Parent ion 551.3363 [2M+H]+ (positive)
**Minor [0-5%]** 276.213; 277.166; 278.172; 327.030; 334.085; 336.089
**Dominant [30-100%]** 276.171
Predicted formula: C15H21N3O2. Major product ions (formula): 276.171 C15H22N3O2+. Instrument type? Bruker timsTOF Pro 2. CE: 20 eV. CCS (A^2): 238.8.
